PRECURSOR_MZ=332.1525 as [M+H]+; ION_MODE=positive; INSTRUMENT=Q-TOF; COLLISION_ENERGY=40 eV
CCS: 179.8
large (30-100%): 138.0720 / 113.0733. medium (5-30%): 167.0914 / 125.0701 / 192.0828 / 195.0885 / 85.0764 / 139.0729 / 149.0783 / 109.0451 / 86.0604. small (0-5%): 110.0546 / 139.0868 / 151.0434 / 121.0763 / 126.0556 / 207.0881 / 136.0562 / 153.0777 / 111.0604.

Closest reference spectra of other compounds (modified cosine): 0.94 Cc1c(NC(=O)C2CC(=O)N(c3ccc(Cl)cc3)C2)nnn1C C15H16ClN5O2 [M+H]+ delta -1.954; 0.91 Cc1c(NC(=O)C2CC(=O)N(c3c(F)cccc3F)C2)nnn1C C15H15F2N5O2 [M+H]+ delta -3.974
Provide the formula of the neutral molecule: C16H18FN5O2
Calc. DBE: 10
Translate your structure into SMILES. n1(C)nnc(NC(=O)C2CC(=O)N(c3ccc(F)c(C)c3)C2)c1C
